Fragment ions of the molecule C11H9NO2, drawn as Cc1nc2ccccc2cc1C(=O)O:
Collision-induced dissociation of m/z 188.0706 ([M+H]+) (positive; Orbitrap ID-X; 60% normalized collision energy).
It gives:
abundant [30-100%]: m/z 115.0539 / 142.0648 [C10H8N+]
less abundant [5-30%]: m/z 144.0805 [C10H10N+] / 143.0726 [C10H9N+] / 128.0491 [C9H6N+] / 103.0539 / 95.0488 / 146.0596 [C9H8NO+] / 188.0704 [C11H10NO2+]
low abundance [0-5%]: m/z 116.0490
